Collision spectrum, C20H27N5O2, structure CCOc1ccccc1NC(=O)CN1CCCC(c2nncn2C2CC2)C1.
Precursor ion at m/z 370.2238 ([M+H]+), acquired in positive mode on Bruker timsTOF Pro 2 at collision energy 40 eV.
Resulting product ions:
96.0813 [0.09] C6H10N+; 136.0873 [0.59] C7H10N3+; 150.0919 [0.06] C9H12NO+; 162.1029 [1.00] C9H12N3+; 164.1092 [0.05]; 205.1451 [0.97] C11H17N4+
Ion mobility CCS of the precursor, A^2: 196.6
